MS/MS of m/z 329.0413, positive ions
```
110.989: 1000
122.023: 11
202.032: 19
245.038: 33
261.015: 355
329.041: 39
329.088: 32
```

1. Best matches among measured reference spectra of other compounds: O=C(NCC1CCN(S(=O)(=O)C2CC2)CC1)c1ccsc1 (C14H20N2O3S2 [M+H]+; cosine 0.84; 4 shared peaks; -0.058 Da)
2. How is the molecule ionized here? [M+H]+
3. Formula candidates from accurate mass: C16H12N2O2S2 (0.0 ppm), C12H9FN2O8 (-0.8 ppm), C24H8S (-2.0 ppm), C14H13ClO7 (-2.9 ppm), C11H12F4N2OS2 (+4.0 ppm); 55 CHNOPSFCl formulas within 5 ppm
4. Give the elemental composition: C16H12N2O2S2
5. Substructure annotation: amide, furan, thiophene
6. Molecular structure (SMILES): O=C(c1cccs1)N1N=C(c2cccs2)CC1c1ccco1
7. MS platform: Orbitrap ID-X
8. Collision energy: NCE 20%
